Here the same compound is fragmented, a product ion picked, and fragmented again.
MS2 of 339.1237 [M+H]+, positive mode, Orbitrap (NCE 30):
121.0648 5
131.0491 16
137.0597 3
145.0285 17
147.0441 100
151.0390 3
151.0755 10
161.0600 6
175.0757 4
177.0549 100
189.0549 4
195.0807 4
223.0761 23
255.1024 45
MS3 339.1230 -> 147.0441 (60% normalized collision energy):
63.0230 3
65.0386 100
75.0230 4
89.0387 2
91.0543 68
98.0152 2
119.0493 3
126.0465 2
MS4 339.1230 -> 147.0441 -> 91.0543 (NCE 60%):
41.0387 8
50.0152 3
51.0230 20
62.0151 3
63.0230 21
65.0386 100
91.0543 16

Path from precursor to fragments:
C20H19O5+ -(C11H12O3)-> C9H7O2+ -(C2O2)-> C7H7+
Which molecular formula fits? C20H18O5. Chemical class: Diarylheptanoids / Linear diarylheptanoids. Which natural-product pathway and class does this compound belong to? Shikimates and Phenylpropanoids / Diarylheptanoids. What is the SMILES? COc1cc(C=CC(=O)CC(=O)C=Cc2ccc(O)cc2)ccc1O. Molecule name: Demethoxycurcumin.
